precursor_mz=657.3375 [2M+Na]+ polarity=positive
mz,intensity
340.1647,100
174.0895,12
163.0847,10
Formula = C17H23N3O3
Fragments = 174.0895 C9H13NNaO+, 163.0847 C7H12N2NaO+
Groups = alcohol, urea, benzene ring
Smiles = CC(C)(C)c1cc(NC(=O)NC(CO)Cc2ccccc2)no1
Instrument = Bruker timsTOF Pro 2
Collision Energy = 60 eV
Ccs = 267.8
